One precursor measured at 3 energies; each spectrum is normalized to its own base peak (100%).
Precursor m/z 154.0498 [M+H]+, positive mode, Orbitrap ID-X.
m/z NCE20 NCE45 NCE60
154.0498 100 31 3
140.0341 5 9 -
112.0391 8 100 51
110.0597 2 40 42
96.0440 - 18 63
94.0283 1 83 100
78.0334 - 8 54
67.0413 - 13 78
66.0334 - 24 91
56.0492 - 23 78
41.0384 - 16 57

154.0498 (C7H8NO3+) rules the low-energy spectrum, and 94.0283 (C5H4NO+) rules the high-energy one.
Question: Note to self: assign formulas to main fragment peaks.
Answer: 112.0391 C5H6NO2+; 110.0597 C6H8NO+; 96.0440 C5H6NO+; 94.0283 C5H4NO+; 78.0334 C5H4N+; 67.0413 C4H5N+; 66.0334 C4H4N+
Question: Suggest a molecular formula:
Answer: C7H7NO3
Question: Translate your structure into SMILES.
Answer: Cn1c(C(=O)O)cccc1=O
